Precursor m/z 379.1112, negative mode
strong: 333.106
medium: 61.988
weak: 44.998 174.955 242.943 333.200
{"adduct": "[M+HCOO]-", "candidate_formulas": "C17H16F2N2O3 (+0.3 ppm), C12H22N4O3S2 (-1.0 ppm), C10H22ClF2N4O2P (-2.1 ppm), C14H23ClN2O3S (+3.6 ppm), C10H23ClN2O8 (-3.9 ppm); 39 CHNOPSFCl formulas within 5 ppm", "formula": "C17H16F2N2O3", "neutral_losses": "CH2O2 (formic acid from the adduct) to 333.106", "groups": "amide, methoxy, benzene ring, pyridine, aryl fluoride", "smiles": "COc1cc(=O)n2c(c1C(=O)Nc1cc(F)cc(F)c1)CCCC2", "instrument": "Orbitrap ID-X", "collision_energy": "NCE 15%"}
